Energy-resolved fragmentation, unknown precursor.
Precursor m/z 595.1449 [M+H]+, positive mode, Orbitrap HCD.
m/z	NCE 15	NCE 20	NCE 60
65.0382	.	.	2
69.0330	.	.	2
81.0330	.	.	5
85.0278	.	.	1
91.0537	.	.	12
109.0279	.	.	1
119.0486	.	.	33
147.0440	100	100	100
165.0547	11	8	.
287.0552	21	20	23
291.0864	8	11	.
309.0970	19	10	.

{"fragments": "309.0970 C15H17O7+, 291.0864 C15H15O6+, 287.0552 C15H11O6+, 165.0547 C9H9O3+, 147.0440 C9H7O2+, 119.0486 C8H7O+, 91.0537 C7H7+", "formula": "C30H26O13", "class": "Flavonoid glycosides", "smiles": "O=C(C=Cc1ccc(O)cc1)OCC1OC(Oc2c(-c3ccc(O)cc3)oc3cc(O)cc(O)c3c2=O)C(O)C(O)C1O", "name": "Tiliroside"}
